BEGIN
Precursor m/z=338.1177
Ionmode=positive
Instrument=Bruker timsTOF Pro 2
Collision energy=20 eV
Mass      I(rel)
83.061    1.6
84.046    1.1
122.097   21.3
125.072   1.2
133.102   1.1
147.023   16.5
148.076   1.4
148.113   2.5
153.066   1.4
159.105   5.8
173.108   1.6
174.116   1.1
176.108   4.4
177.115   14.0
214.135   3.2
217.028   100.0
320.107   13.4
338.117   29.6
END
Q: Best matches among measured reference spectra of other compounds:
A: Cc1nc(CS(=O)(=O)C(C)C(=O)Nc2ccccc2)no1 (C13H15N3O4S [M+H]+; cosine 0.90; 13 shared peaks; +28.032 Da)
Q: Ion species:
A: [M+H]+
Q: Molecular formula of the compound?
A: C15H19N3O4S
Q: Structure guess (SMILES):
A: CCc1ccc(NC(=O)C(C)S(=O)(=O)Cc2noc(C)n2)cc1
